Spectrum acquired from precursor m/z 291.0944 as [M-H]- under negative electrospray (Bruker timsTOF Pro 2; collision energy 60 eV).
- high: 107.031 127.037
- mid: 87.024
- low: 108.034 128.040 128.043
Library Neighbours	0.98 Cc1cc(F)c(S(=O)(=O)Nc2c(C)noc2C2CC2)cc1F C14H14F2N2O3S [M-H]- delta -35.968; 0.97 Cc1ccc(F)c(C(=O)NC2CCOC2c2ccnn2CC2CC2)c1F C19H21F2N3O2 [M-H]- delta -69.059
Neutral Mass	292.1023
Formula	C15H14F2N2O2
Fragments	127.037 C7H5F2-; 87.024 C7H3-
Smiles	Cc1cc(=O)n(C)cc1NC(=O)Cc1cc(F)ccc1F
